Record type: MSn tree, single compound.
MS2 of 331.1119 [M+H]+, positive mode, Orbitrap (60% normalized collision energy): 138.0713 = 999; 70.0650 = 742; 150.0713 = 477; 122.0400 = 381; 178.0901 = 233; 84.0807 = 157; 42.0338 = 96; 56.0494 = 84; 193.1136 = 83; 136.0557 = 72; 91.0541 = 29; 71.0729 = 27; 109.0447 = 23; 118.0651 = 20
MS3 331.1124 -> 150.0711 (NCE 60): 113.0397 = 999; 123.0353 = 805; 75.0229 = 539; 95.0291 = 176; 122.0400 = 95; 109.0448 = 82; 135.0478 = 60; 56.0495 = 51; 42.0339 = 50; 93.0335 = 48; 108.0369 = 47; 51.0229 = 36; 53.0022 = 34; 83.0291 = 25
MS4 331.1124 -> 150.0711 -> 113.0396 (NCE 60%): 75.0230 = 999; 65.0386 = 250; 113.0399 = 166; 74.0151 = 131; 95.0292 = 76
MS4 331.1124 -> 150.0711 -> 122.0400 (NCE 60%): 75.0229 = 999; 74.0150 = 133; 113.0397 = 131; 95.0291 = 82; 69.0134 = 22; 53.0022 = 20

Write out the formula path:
C14H20FN2O4S+ -(C5H11NO4S)-> C9H9FN+ -(C2H4)-> C7H5FN+
Q: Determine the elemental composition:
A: C14H19FN2O4S
Q: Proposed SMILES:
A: O=C(O)CS(=O)(=O)CCN1CCN(c2ccc(F)cc2)CC1
